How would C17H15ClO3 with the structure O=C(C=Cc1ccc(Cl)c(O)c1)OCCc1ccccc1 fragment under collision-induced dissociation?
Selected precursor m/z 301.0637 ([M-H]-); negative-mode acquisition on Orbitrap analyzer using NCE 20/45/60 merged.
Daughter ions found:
| Ion m/z | Height | annotation |
| ---: | ---: | ---: |
| 89.0391 | 3 | C7H5- |
| 117.0342 | 6 | C8H5O- |
| 153.0109 | 10 | C8H6ClO- |
| 178.9902 | 2 | C9H4ClO2- |
| 197.0010 | 49 | C9H6ClO3- |
| 301.0638 | 100 | C17H14ClO3- |
